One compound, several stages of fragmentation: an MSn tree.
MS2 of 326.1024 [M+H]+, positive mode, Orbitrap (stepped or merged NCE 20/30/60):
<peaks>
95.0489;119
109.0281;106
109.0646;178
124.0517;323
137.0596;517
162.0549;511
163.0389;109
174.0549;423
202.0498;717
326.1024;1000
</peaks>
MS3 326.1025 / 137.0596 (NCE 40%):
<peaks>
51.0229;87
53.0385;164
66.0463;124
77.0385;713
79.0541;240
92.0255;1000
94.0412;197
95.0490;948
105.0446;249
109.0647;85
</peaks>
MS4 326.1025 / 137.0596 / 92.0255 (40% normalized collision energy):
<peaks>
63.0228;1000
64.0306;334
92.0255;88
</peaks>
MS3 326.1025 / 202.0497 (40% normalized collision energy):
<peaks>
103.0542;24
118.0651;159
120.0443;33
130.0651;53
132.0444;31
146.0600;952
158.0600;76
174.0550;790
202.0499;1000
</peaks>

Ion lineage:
C18H16NO5+, minus C10H7NO3 gives C8H9O2+, minus C2H5O gives C6H4O+
C18H16NO5+, minus C7H8O2 gives C11H8NO3+
FORMULA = C18H15NO5
SMILES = c12ccccc1oc(=O)cc2NC(=O)COc1ccc(OC)cc1
NAME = 2-(4-methoxyphenoxy)-N-(2-oxo-2H-chromen-4-yl)acetamide
